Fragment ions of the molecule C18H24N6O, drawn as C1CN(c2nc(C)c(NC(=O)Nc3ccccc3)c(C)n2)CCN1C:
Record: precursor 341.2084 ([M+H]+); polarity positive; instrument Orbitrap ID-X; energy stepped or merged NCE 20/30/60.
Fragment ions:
intense, above 30% of base peak: 191.093 284.151 341.208
moderate, 5-30%: 165.113 248.150
faint, below 5%: 58.065 84.081 163.098 217.108
